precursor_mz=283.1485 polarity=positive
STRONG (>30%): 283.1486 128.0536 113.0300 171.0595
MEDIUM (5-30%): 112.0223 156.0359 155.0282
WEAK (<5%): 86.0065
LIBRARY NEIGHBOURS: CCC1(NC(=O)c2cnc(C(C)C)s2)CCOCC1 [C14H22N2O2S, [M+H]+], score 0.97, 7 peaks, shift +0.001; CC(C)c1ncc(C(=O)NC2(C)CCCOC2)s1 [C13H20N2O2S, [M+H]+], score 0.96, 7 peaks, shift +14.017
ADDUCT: [M+H]+
CANDIDATE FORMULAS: C14H22N2O2S (+3.6 ppm), C9H23ClN6S (+6.7 ppm), C16H20F2O2 (-6.8 ppm), C11H26N2O2S2 (-8.3 ppm), C11H18N6O3 (-10.0 ppm); 23 CHNOPSFCl formulas within 10 ppm
FORMULA: C14H22N2O2S
FRAGMENTS: 171.0595 C7H11N2OS+, 156.0359 C6H8N2OS+, 155.0282 C6H7N2OS+, 128.0536 C6H10NS+, 113.0300 C5H7NS+, 112.0223 C5H6NS+, 86.0065 C3H4NS+
NAME: 2-(propan-2-yl)-N-(3-propyloxolan-3-yl)-1,3-thiazole-5-carboxamide
SMILES: CCCC1(NC(=O)c2cnc(C(C)C)s2)CCOC1
INSTRUMENT: Bruker timsTOF Pro 2
COLLISION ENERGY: stepped 20/40/60 eV
CCS: 172.9
